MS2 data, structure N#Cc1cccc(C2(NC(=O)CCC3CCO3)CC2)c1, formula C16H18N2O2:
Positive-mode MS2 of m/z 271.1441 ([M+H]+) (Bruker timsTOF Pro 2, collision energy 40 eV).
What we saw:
strong (>30%): 115.0549 [C9H7+] 142.0658 [C10H8N+] 159.0922 [C10H11N2+]
medium (5-30%): 67.0553 [C5H7+] 116.0513 [C8H6N+] 140.0501 [C10H6N+] 144.0689 [C9H8N2+]
